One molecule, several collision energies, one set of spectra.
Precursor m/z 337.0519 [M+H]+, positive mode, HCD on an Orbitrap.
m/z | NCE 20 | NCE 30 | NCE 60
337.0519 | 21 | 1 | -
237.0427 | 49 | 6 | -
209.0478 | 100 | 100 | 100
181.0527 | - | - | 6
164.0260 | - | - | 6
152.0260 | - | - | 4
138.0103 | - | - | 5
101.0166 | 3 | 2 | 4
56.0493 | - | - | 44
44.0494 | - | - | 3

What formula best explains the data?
C14H13ClN4O2S
Compound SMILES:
O=C(CN1CCN(c2cccc(Cl)c2)C1=O)Nc1nccs1
